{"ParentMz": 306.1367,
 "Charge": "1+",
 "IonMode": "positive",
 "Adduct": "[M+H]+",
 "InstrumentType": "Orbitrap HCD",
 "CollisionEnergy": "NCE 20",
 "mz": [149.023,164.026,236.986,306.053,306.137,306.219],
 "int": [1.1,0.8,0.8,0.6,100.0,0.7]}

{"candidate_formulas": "C16H20ClN3O (-0.2 ppm), C15H20N3O2P (+0.4 ppm), C8H22Cl2FN7 (-1.2 ppm), C9H17ClFN9 (+4.8 ppm); 13 CHNOPSFCl formulas within 5 ppm", "formula": "C16H20ClN3O", "rdbe": "8"}
